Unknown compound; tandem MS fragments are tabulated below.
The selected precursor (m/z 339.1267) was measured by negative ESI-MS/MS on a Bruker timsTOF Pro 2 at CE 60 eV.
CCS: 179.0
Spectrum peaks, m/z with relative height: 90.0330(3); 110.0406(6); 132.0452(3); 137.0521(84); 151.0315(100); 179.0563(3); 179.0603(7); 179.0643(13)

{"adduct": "[M-H]-", "formula": "C18H17FN4O2", "smiles": "CC(=O)Nc1ccc(F)c(NCc2nnc(-c3ccccc3C)o2)c1"}
